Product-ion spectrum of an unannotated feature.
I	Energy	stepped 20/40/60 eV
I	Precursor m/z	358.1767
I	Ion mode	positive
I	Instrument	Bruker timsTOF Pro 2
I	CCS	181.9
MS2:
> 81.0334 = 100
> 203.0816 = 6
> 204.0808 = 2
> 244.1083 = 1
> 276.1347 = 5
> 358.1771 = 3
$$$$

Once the [M+H]+ adduct is accounted for, M = 358.1767 - 1.0073 = 357.1694 Da.
Exam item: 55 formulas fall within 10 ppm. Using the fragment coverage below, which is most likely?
C12H23N9O2S -0.3 ppm, 100%
C19H23N3O4 +1.6 ppm, 99%
C17H20FN7O -5.4 ppm, 100%
C12H20FN9O3 +5.9 ppm, 100%
C10H22F3N9S +6.5 ppm, 100%
Parsimony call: C19H23N3O4 (+1.6 ppm, RDBE 10) beats C12H23N9O2S, which covers the fragments equally but needs more heteroatom kinds.
Identify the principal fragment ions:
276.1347 C14H18N3O3+, loss of C5H6O
203.0816 C11H11N2O2+, loss of C8H13NO2
81.0334 C5H5O+, loss of C14H19N3O3
Structural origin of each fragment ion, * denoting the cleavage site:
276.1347 *N(CCOC)C(=O)c1cc(C)nc2onc(CCC)c12
203.0816 *C(=O)c1cc(C)nc2onc(CCC)c12
81.0334 *Cc1ccco1
ID: COCCN(Cc1ccco1)C(=O)c1cc(C)nc2onc(CCC)c12  FORMULA: C19H23N3O4
